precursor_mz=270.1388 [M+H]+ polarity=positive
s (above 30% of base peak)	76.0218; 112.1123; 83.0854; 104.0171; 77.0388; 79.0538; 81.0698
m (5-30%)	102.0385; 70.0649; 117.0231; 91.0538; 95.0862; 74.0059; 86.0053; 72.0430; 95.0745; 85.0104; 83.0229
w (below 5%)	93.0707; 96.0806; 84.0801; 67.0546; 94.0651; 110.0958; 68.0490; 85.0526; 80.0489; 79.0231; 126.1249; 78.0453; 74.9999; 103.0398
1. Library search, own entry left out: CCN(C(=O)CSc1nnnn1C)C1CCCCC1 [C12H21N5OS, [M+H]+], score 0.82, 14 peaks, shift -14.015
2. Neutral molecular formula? C11H19N5OS
3. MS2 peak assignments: 112.1123 C7H14N+; 104.0171 C3H6NOS+; 83.0854 C6H11+; 77.0388 C6H5+; 76.0218 C2H6NS+
4. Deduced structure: CN(C(=O)CSc1nnnn1C)C1CCCCC1
5. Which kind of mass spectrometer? Bruker timsTOF Pro 2
6. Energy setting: 60 eV
7. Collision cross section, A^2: 161.1
